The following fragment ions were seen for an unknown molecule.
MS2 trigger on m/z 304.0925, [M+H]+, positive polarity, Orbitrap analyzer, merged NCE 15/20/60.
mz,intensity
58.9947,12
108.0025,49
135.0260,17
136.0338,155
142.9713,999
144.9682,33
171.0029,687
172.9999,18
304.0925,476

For [M+H]+ the neutral molecule weighs 304.0925 - 1.0073 = 303.0852.
Q: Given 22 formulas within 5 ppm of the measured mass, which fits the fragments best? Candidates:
C12H15F2N3O2S -0.3 ppm, 97%
C17H18ClNS +1.2 ppm, 97%
C13H19FNO2PS -2.0 ppm, 97%
C9H16F3N3O3S -4.0 ppm, 97%
Result: C17H18ClNS (+1.2 ppm, RDBE 9). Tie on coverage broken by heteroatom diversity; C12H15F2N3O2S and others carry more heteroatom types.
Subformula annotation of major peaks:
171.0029 C8H8ClS+, loss of C9H11N
142.9713 C6H4ClS+, loss of C11H15N
136.0338 C8H8S+, loss of C9H11ClN
108.0025 C6H4S+, loss of C11H15ClN
Pieces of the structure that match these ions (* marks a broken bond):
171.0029 *CCSc1ccc(Cl)cc1
142.9713 *Sc1ccc(Cl)cc1
136.0338 *CCSc1ccc(*)cc1
108.0025 *Sc1ccc(*)cc1
Everything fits 4-chlorophenyl 2-(3,4-dihydro-2(1H)-isoquinolinyl)ethyl sulfide, C17H18ClNS, SMILES Clc1ccc(SCCN2CCc3ccccc3C2)cc1.
